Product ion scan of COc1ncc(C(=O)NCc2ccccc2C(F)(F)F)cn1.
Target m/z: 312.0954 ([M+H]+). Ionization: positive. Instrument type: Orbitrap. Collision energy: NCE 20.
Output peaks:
LARGE [>30%]: [312.095 [C14H13F3N3O2+]]
MEDIUM [5-30%]: [139.050 [C6H7N2O2+]]
SMALL [<5%]: [136.055 [C8H7FN+]; 137.034 [C6H5N2O2+]]
